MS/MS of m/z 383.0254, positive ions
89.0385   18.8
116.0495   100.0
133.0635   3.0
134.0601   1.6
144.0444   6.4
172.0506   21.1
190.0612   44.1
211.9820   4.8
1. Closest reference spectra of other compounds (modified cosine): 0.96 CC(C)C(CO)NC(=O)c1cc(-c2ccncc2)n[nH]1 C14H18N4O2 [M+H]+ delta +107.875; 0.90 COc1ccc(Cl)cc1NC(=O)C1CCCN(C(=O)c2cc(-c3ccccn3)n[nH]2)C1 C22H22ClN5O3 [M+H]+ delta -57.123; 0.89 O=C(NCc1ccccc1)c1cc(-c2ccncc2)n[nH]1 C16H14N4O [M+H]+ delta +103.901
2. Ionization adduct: [M+H]+
3. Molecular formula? C16H11BrN6O
4. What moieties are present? amide; benzene ring; pyridine; pyrazole; aryl bromide
5. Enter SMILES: O=C(Nc1n[nH]c2cc(Br)ccc12)c1cc(-c2cccnc2)n[nH]1
6. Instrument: Orbitrap ID-X
7. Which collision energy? 60% (normalized)
